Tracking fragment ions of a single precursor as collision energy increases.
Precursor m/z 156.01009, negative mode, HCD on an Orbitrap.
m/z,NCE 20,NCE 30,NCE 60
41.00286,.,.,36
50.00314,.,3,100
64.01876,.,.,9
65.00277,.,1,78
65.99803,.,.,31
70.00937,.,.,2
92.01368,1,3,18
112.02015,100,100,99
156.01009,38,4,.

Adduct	[M-H]-
Fragments	112.02015 C5H3FNO-; 92.01368 C5H2NO-
Formula	C6H4FNO3
Smiles	O=C(O)c1c[nH]cc(F)c1=O
